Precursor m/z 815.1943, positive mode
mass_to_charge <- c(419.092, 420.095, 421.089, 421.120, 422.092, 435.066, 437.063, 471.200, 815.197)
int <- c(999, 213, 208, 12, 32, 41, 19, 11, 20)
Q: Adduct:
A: [2M+Na]+
Q: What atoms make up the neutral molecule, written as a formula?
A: C17H21ClN4O3S
Q: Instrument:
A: Bruker timsTOF Pro 2
Q: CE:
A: 20 eV
Q: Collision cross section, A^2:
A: 264.4
